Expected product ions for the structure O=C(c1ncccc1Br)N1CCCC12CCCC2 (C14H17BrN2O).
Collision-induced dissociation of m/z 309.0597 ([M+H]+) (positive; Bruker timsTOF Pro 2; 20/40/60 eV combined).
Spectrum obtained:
M/Z | I | ion
155.945 | 100 | C5H3BrN+
309.061 | 62 | C14H18BrN2O+
200.967 | 40 | C6H6BrN2O+
183.940 | 35 | C6H3BrNO+
212.966 | 22 | C7H6BrN2O+
109.102 | 15 | C8H13+
291.050 | 5 | C14H16BrN2+
76.018 | 4 | C5H2N+
